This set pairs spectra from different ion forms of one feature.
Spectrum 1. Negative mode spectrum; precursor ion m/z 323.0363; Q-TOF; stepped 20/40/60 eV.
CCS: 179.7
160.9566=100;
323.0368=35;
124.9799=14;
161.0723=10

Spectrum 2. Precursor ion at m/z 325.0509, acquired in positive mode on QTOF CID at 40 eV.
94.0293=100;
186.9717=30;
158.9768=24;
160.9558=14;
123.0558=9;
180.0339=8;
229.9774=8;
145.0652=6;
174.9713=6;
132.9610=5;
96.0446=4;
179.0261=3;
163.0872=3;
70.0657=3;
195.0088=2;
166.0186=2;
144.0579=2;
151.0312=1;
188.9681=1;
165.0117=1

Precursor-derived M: 324.0436 from 323.0363 as [M-H]-, 324.0436 from 325.0509 as [M+H]+.
- From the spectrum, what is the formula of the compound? C15H14Cl2N2O2
- Peak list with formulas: from the [M-H]- precursor, 161.0723 C9H9N2O-; 160.9566 C6H3Cl2O-; 124.9799 C6H2ClO-
- Structure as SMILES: O=C(c1cc[nH]c1)N1CCC(Oc2ccc(Cl)c(Cl)c2)C1
